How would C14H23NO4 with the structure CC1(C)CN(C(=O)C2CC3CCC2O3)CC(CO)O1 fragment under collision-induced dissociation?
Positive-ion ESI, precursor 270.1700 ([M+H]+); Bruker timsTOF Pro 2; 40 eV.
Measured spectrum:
# peak_mz  Height
73.0654  18
77.0392  38
79.0548  100
81.0340  27
81.0705  7
84.0813  29
86.0969  7
97.0653  28
98.0970  7
107.0496  22
110.0967  12
128.1073  20
146.1179  59
172.0972  7
252.1598  11
270.1707  12
